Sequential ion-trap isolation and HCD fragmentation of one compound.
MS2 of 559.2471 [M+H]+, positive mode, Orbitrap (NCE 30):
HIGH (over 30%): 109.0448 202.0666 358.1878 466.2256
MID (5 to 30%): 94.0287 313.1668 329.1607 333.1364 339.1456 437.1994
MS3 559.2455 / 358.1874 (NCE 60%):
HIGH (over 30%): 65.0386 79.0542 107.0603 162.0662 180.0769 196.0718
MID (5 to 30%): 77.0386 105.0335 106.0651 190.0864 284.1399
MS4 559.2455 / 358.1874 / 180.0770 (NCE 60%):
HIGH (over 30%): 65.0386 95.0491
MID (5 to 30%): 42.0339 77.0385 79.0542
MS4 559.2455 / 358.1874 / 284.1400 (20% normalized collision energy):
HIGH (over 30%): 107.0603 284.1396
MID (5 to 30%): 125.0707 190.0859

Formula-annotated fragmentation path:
C30H32FN6O4+, minus C12H8FNO gives C18H24N5O3+, minus C10H14N2O gives C8H10N3O2+
FORMULA: C30H31FN6O4
SMILES: COc1c(C)cc(NC(=O)c2nn(Cc3ccc(F)cc3)c3c2CN(C(=O)c2ccc[nH]2)CC3(C)C(N)=O)cc1C
